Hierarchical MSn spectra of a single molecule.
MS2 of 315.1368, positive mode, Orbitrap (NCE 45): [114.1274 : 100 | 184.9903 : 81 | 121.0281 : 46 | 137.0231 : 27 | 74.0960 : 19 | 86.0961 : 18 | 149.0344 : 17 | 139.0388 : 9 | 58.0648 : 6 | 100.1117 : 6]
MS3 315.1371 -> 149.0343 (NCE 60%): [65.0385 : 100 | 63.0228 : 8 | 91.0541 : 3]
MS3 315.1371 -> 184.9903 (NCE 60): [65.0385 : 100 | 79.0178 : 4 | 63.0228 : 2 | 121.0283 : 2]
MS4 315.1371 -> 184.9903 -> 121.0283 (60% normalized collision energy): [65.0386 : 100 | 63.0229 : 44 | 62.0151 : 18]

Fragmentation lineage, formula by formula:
C14H23N2O4S+ -(C7H18N2)-> C7H5O4S+ -(O2S)-> C7H5O2+
Question: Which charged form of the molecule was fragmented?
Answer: [M+H]+
Question: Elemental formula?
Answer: C14H22N2O4S
Question: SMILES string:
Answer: CCN(CC)C(C)CNS(=O)(=O)c1ccc2c(c1)OCO2
Question: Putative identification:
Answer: N-[2-(diethylamino)propyl]-1,3-benzodioxole-5-sulfonamide
